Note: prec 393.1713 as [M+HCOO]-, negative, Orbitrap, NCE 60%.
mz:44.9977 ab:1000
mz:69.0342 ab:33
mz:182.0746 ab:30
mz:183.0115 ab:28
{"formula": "C16H24N6OS", "smiles": "Cn1ncnc1C1(O)CCN(c2nc(C3CCCCC3)ns2)CC1"}
